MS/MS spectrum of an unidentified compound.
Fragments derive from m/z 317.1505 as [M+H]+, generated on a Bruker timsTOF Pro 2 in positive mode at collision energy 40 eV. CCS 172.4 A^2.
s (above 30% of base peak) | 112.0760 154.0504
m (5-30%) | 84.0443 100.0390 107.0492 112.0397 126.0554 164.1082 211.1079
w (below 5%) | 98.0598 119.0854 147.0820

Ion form [M+H]+; neutral M computed as 317.1505 - 1.0073 = 316.1432.
My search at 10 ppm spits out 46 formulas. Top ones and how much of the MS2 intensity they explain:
C14H21FN2O5 -0.7 ppm, 100%
C10H20N8O2S +0.7 ppm, 100%
C17H20N2O4 +2.9 ppm, 100%
C12H21ClN6O2 +5.6 ppm, 100%
Rather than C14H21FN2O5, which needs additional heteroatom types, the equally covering C17H20N2O4 is selected (+2.9 ppm, RDBE 9).
Going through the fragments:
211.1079 C10H15N2O3+, loss of C7H6O
164.1082 C10H14NO+, loss of C7H7NO3
154.0504 C7H8NO3+, loss of C10H13NO
126.0554 C6H8NO2+, loss of C11H13NO2
112.0760 C6H10NO+, loss of C11H11NO3
112.0397 C5H6NO2+, loss of C12H15NO2
107.0492 C7H7O+, loss of C10H14N2O3
100.0390 C4H6NO2+, loss of C13H15NO2
84.0443 C4H6NO+, loss of C13H15NO3
Substructures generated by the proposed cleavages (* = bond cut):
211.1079 *C(C)CN(*)C(=O)CCN1C(=O)CCC1=O
164.1082 *N1Cc2ccccc2OC(C)C1
154.0504 *C(=O)CCN1C(=O)CCC1=O
126.0554 *CCN1C(=O)CCC1=O
Best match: O=C1CCC(=O)N1CCC(=O)N1Cc2ccccc2OC(C)C1 [C17H20N2O4]
